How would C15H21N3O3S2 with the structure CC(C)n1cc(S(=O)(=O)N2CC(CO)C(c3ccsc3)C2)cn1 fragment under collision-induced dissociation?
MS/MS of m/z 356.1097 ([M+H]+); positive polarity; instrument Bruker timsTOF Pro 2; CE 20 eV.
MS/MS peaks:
                   mz RelativeIntensity [%]                   Ion
              137.043                    13                C8H9S+
              149.043                    16                C9H9S+
              164.054                     8              C9H10NS+
              173.039                    54
              202.066                    23
              338.100                    21         C15H20N3O2S2+
              356.110                   100         C15H22N3O3S2+
Ion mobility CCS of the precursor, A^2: 181.8
